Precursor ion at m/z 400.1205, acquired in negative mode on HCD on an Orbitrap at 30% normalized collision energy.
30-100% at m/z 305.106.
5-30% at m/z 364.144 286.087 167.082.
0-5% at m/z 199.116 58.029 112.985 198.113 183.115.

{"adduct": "[M+Cl]-", "neutral_mass": "365.1506", "candidate_formulas": "C10H26Cl2FN7O2 (+0.5 ppm), C18H24ClN3O3 (+1.3 ppm), C16H29ClNO4P (-3.2 ppm), C12H26ClF2N3O5 (-4.9 ppm); 36 CHNOPSFCl formulas within 5 ppm", "formula": "C18H24ClN3O3", "groups": "amide; benzene ring; aryl chloride", "smiles": "CNC(=O)C1(NC(=O)CC(NC(C)=O)c2ccc(Cl)cc2)CCCC1"}
